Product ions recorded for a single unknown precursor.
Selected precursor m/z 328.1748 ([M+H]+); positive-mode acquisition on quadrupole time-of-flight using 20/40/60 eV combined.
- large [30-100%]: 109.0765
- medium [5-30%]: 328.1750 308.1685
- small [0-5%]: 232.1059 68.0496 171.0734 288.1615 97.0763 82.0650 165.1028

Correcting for [M+H]+, the parent compound comes out at 328.1748 - 1.0073 = 327.1675 Da.
How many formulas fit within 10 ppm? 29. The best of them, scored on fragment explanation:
C15H20F3N5 +1.4 ppm, 98%
C12H21F4N5O -2.1 ppm, 92%
C10H23F2N7OS +6.8 ppm, 97%
C12H24F3N5S -8.9 ppm, 95%
C14H22FN5O3 -9.6 ppm, 97%
Formula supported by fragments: C15H20F3N5, +1.4 ppm, RDBE 7.
MS2 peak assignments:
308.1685 C15H20F2N5+, loss of hydrogen fluoride (FH)
232.1059 C10H13F3N3+, loss of C5H8N2
171.0734 C8H9F2N2+, loss of C7H12FN3
109.0765 C6H9N2+, loss of C9H12F3N3
68.0496 C4H6N+, loss of C11H15F3N4
Q: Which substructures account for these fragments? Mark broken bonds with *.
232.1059 *CNCC1CCc2nc(C(F)(F)F)cn2C1
109.0765 *Cc1cn(C)nc1C
The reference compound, c1(C)nn(C)cc1CNCC1CCc2nc(C(F)(F)F)cn2C1, has the formula C15H20F3N5.
